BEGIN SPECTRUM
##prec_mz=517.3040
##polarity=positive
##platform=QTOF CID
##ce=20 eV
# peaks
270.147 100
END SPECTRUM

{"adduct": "[2M+Na]+", "formula": "C15H21NO2", "precursor_ion": "C30H42N2NaO4+", "fragments": "270.147 C15H21NNaO2+", "rdbe": "6"}
